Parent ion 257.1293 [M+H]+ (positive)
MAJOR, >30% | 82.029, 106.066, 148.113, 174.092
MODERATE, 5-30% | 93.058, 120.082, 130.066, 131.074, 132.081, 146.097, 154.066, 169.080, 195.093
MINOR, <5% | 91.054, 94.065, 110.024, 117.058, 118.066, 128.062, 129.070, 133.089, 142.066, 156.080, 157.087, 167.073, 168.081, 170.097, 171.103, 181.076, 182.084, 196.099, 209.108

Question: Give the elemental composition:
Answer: C15H16N2O2
Question: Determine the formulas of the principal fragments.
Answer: 195.093 C13H11N2+, 174.092 C11H12NO+, 148.113 C10H14N+, 132.081 C9H10N+, 131.074 C9H9N+, 130.066 C9H8N+, 106.066 C7H8N+, 82.029 C4H4NO+
Question: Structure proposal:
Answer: CC1(C)Cc2ccccc2N1C(=O)Cc1ccon1
Question: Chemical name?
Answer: 1-(2,2-dimethyl-2,3-dihydro-1H-indol-1-yl)-2-(1,2-oxazol-3-yl)ethan-1-one
Question: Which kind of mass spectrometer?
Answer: Bruker timsTOF Pro 2
Question: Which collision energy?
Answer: 40 eV
